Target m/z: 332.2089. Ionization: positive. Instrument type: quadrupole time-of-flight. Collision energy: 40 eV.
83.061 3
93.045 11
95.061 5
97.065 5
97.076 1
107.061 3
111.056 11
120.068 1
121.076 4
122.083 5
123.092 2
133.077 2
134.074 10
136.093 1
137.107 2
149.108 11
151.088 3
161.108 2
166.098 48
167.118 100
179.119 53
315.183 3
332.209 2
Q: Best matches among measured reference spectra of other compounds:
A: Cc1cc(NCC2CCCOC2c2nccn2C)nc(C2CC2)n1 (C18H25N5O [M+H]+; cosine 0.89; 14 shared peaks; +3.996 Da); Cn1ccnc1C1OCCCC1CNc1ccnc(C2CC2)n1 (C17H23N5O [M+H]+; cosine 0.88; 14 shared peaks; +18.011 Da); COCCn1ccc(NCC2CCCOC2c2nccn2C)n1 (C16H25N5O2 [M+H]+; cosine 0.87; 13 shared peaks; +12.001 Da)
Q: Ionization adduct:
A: [M+H]+
Q: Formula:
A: C17H25N5O2
Q: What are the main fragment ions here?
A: 179.119 C10H15N2O+; 167.118 C9H15N2O+; 166.098 C8H12N3O+; 149.108 C9H13N2+; 93.045 C5H5N2+
Q: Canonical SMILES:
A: N(CC1CCCOC1c1nccn1C)c1cc(C)nc(COC)n1
